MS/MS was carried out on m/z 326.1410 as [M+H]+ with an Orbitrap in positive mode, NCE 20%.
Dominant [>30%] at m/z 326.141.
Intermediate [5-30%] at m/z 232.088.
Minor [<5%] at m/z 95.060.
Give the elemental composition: C17H16FN5O. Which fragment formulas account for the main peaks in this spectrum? 232.088 C12H11FN3O+, 95.060 C5H7N2+. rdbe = 12. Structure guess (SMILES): Cc1cc(C(=O)Nc2ccc(-n3nc(C)cc3C)c(F)c2)ncn1.
